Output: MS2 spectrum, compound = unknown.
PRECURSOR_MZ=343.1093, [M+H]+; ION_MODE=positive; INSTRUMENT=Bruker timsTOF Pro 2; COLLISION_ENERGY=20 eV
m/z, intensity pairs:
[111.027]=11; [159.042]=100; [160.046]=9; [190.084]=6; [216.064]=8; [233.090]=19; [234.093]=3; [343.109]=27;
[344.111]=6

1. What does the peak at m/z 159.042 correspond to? C8H6F3+
2. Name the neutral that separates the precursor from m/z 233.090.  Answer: C6H6S
3. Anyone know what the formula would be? C16H17F3N2OS
4. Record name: 1-methyl-3-[2-(thiophen-2-yl)ethyl]-1-{[4-(trifluoromethyl)phenyl]methyl}urea
5. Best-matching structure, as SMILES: CN(Cc1ccc(C(F)(F)F)cc1)C(=O)NCCc1cccs1
